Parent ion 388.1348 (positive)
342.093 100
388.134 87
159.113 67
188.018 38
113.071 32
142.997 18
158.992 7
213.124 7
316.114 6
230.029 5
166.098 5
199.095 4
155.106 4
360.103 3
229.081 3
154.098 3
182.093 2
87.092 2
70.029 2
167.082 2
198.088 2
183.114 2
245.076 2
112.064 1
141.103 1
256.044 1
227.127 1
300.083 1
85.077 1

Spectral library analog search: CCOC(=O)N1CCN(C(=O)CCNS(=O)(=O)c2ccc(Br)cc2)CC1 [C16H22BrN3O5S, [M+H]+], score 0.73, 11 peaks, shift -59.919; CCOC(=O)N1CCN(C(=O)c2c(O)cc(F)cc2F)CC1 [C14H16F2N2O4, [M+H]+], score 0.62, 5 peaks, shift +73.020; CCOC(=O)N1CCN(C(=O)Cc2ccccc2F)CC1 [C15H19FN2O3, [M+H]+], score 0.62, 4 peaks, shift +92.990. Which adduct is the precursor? [M+H]+. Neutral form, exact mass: 387.1264. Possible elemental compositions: C18H26ClNO4S (+1.1 ppm), C16H22FN3O5S (+2.9 ppm), C22H15F2N5 (-5.2 ppm), C15H21F4NO6 (-7.7 ppm); 118 CHNOPSFCl formulas within 10 ppm. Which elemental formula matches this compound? C16H22FN3O5S. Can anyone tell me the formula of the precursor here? C16H23FN3O5S+. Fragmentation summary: 342.093 C14H17FN3O4S+, 188.018 C7H7FNO2S+, 159.113 C7H15N2O2+. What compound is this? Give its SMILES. CCOC(=O)N1CCN(C(=O)CCNS(=O)(=O)c2ccc(F)cc2)CC1. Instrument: Bruker timsTOF Pro 2. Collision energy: 20 eV. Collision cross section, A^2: 187.6.
